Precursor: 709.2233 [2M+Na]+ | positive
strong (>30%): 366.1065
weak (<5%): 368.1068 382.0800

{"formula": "C17H17N3O5", "fragments": "366.1065 C17H17N3NaO5+", "instrument": "Bruker timsTOF Pro 2", "collision_energy": "20/40/60 eV combined", "ccs": "251.9"}
